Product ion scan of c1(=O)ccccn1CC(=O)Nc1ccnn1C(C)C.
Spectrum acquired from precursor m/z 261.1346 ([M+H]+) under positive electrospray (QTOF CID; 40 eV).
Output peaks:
78.0345:11 80.0501:84 84.0563:38 108.0448:100 126.1031:6 136.0397:43
